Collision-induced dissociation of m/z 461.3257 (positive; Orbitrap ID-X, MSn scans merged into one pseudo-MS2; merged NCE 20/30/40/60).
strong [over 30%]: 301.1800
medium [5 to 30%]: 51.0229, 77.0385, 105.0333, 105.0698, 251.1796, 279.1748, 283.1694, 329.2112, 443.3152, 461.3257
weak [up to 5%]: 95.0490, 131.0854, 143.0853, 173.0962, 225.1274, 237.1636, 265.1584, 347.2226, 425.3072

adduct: [M+H-H2O]+
candidate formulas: C28H46O6 (-0.9 ppm), C21H46N6O4S (-2.4 ppm), C25H47FO7 (-3.3 ppm), C24H48ClFN4S (+3.7 ppm), C32H46OS (+4.3 ppm); 26 CHNOPSFCl formulas within 5 ppm
formula: C28H46O6
class: Lipids and lipid-like molecules > Steroids and steroid derivatives > Bile acids, alcohols and derivatives
smiles: CC(C)C(C)CC(O)C(C)(O)C1CCC2(O)C3=CC(=O)C4CC(O)C(O)CC4(C)C3CCC12C
main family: Polyporaceae
